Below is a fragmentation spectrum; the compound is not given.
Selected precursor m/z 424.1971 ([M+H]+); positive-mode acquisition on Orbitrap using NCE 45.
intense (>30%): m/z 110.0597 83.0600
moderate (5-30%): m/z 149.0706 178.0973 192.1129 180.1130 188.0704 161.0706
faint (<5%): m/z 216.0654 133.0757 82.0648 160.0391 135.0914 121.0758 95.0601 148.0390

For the [M+H]+ case the neutral comes to 424.1971 - 1.0073 = 423.1898 Da.
Exam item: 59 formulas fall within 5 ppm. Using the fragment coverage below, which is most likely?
C17H26ClN9O2 +0.1 ppm, 100%
C16H26N9O3P +0.5 ppm, 100%
C22H25N5O4 -2.0 ppm, 100%
Coverage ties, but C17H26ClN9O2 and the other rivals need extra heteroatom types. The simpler C22H25N5O4 is right (-2.0 ppm; RDBE 13).
My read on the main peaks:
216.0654 C12H10NO3+, loss of C10H16N4O
192.1129 C10H14N3O+, loss of C12H12N2O3
188.0704 C11H10NO2+, loss of C11H16N4O2
180.1130 C9H14N3O+, loss of C13H12N2O3
178.0973 C9H12N3O+, loss of C13H14N2O3
161.0706 C9H9N2O+, loss of C13H17N3O3
149.0706 C8H9N2O+, loss of C14H17N3O3
110.0597 C6H8NO+, loss of C16H18N4O3
83.0600 C4H7N2+, loss of C18H19N3O4
Annotation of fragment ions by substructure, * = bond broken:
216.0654 *C(=O)CCCN1C(=O)c2ccccc2C1=O
192.1129 *CC1CC(=O)N(C)C1c1nccn1C
188.0704 *CCCN1C(=O)c2ccccc2C1=O
180.1130 *C1CC(=O)N(C)C1c1nccn1C
Identified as CN1C(=O)CC(CNC(=O)CCCN2C(=O)c3ccccc3C2=O)C1c1nccn1C (molecular formula C22H25N5O4).
